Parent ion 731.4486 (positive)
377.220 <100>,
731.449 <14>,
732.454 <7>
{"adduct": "[2M+Na]+", "formula": "C22H30N2O2", "fragments": "377.220 C22H30N2NaO2+", "instrument": "Bruker timsTOF Pro 2", "collision_energy": "20 eV", "ccs": "275.4"}
